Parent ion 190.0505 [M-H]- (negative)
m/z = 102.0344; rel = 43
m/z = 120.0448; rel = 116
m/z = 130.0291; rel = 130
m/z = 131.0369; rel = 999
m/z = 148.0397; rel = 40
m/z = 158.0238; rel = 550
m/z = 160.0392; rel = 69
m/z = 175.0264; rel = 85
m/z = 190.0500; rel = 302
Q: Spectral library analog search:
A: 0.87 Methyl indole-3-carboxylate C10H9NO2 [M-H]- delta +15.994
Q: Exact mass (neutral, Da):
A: 191.0582
Q: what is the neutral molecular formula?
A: C10H9NO3
Q: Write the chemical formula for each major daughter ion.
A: 175.0264 C9H5NO3-, 160.0392 C9H6NO2-, 158.0238 C9H4NO2-, 148.0397 C8H6NO2-, 131.0369 C8H5NO-, 130.0291 C8H4NO-, 102.0344 C7H4N-
Q: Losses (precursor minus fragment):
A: CH3 (a methyl radical) to 175.0264, CH2O (formaldehyde) to 160.0392, CH4O (methanol) to 158.0238
Q: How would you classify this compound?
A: Organoheterocyclic compounds / Indoles and derivatives
Q: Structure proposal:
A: COC(=O)c1c[nH]c2ccc(O)cc12
Q: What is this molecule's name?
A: Methyl 5-hydroxy-1H-indole-3-carboxylate
Q: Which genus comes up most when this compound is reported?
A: Hyrtios
Q: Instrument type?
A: Orbitrap ID-X
Q: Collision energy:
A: NCE 45%
